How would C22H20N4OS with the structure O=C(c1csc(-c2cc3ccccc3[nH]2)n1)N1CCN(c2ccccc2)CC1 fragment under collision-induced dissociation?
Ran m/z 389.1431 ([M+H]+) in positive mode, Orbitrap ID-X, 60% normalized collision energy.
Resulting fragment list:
      M/Z       int
   85.969     0.068
  148.022     0.604
  155.060     1.000
  160.022     0.059
  199.033     0.390
  226.044     0.156
  245.038     0.334
  270.070     0.045
